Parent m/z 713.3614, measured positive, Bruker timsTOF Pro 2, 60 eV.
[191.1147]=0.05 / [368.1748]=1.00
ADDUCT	[2M+Na]+
FORMULA	C19H24FN3O2
PRECURSOR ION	C38H48F2N6NaO4+
RDBE	9
SMILES	O=C(NC1CCc2c(F)cccc21)N1CCCN(C(=O)C2CC2)CC1
